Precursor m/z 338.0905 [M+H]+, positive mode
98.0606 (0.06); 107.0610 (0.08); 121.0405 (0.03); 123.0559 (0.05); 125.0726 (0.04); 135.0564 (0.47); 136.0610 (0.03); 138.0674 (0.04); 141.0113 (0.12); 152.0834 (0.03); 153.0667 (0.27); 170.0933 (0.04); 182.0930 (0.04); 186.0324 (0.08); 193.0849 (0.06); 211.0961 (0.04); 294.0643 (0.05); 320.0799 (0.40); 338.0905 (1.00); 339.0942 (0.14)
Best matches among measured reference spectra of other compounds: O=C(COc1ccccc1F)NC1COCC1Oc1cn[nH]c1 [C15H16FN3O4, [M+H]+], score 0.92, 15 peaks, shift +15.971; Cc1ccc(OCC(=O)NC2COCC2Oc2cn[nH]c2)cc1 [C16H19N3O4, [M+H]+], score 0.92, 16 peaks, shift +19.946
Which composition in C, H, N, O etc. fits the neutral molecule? C15H16ClN3O4
Which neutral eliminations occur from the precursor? H2O (water) to 320.0799
Deduced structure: O=C(COc1ccccc1Cl)NC1COCC1Oc1cn[nH]c1
Instrument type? Bruker timsTOF Pro 2
Which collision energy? 20 eV
Collision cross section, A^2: 171.2
